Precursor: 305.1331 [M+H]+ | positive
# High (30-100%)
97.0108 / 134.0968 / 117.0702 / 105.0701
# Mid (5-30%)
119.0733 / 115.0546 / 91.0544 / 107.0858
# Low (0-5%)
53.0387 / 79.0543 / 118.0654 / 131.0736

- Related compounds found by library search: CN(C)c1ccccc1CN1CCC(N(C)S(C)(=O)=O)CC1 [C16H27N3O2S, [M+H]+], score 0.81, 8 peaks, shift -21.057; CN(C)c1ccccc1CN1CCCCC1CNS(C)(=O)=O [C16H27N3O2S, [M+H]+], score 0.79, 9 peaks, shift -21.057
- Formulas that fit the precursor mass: C13H19ClF2N4 (-2.7 ppm), C8H16F4N6O2 (-4.2 ppm), C16H20N2O2S (+4.2 ppm); 21 CHNOPSFCl formulas within 5 ppm
- Empirical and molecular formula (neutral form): C16H20N2O2S
- Determine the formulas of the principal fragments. 134.0968 C9H12N+; 117.0702 C9H9+; 97.0108 C5H5S+
- Characteristic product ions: 91.0544 = benzyl/tropylium
- Propose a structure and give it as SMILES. COC(CNC(=O)NCc1cccs1)c1ccccc1C
- MS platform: Orbitrap ID-X
- Energy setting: NCE 60%
